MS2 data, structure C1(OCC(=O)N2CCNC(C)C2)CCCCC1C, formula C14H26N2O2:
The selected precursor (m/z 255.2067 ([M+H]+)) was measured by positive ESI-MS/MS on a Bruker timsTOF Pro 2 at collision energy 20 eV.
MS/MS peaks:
<97.102, 0.09> "C7H13+"
<102.056, 0.08> "C4H8NO2+"
<142.087, 0.03> "C7H12NO2+"
<159.113, 1.00> "C7H15N2O2+"
